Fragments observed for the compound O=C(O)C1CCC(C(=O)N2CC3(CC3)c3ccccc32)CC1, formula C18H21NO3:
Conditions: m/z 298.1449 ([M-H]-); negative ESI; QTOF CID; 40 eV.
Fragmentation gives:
peakList = [(109.065, 5, "C7H9O-"), (116.050, 2, "C8H6N-"), (129.059, 15, "C9H7N-"), (142.067, 5, "C10H8N-"), (144.082, 100, "C10H10N-"), (153.056, 85, "C8H9O3-")]
